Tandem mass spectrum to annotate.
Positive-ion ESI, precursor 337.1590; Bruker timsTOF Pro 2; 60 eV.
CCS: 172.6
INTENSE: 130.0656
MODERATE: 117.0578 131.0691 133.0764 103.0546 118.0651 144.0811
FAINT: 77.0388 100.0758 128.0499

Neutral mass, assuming [M+H]+: 337.1590 - 1.0073 = 336.1517 Da.
Of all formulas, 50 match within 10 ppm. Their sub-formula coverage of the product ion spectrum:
C17H22ClFN4 +0.1 ppm, 94%
C15H18F2N6O +2.1 ppm, 100%
C17H24N2O3S +2.9 ppm, 100%
C18H17FN6 +5.5 ppm, 94%
C17H24N2O3S or C15H18F2N6O? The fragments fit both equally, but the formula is C17H24N2O3S (+2.9 ppm, RDBE 7).
Fragment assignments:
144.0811 C10H10N+, loss of C7H15NO3S
130.0656 C9H8N+, loss of C8H17NO3S
118.0651 C8H8N+, loss of C9H17NO3S
117.0578 C8H7N+, loss of C9H18NO3S
100.0758 C5H10NO+, loss of C12H15NO2S
77.0388 C6H5+, loss of C11H20N2O3S; phenyl
Portions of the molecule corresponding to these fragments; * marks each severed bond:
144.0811 *CCn1ccc2ccccc21
130.0656 *Cn1ccc2ccccc21
118.0651 *n1ccc2ccccc21
117.0578 *n1ccc2ccccc21
Annotated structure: 3-(1H-indol-1-yl)-N-[2-(2-methylpropane-2-sulfonyl)ethyl]propanamide (C17H24N2O3S), CC(C)(C)S(=O)(=O)CCNC(=O)CCn1ccc2ccccc21
